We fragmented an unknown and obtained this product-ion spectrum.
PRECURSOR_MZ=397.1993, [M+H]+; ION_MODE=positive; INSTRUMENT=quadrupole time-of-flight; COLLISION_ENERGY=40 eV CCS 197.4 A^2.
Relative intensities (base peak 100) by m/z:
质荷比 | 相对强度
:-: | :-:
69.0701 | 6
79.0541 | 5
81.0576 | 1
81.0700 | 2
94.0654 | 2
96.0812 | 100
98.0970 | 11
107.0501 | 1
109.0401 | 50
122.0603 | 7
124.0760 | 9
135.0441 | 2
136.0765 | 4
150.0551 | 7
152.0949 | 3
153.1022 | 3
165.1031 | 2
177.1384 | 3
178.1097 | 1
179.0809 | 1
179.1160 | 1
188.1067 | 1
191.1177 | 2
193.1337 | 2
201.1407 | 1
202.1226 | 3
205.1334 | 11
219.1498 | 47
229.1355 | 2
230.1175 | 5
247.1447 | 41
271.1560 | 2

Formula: C20H24N6O3
Smiles: Cn1cc(-c2nc(C3CCCCCN3C(=O)c3noc4c3CCCC4)no2)cn1
Name: 3-{2-[5-(1-methyl-1H-pyrazol-4-yl)-1,2,4-oxadiazol-3-yl]azepane-1-carbonyl}-4,5,6,7-tetrahydro-1,2-benzoxazole
